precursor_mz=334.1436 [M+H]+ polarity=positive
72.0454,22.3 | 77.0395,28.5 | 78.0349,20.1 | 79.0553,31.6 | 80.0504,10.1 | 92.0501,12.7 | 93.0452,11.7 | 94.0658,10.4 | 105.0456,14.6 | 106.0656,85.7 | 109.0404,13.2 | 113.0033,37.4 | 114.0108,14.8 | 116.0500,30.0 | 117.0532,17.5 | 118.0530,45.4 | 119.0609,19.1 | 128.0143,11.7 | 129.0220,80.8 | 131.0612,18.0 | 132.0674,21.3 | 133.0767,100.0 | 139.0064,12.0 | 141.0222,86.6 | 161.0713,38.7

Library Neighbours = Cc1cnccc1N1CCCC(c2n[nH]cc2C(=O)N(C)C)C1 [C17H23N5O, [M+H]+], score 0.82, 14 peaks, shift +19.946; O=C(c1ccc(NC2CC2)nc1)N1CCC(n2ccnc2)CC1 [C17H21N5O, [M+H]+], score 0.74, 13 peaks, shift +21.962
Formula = C16H20ClN5O
Fragments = 161.0713 C9H9N2O+; 141.0222 C6H6ClN2+; 133.0767 C8H9N2+; 129.0220 C5H6ClN2+; 118.0530 C7H6N2+; 116.0500 C8H6N+; 106.0656 C7H8N+; 72.0454 C3H6NO+
Groups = amide, pyridine, piperidine, pyrazole, aryl chloride
Smiles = CN(C)C(=O)c1c[nH]nc1C1CCCN(c2ccncc2Cl)C1
Name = 3-[1-(3-chloropyridin-4-yl)piperidin-3-yl]-N,N-dimethyl-1H-pyrazole-4-carboxamide
Instrument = Bruker timsTOF Pro 2
Collision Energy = 60 eV
Ccs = 176.9
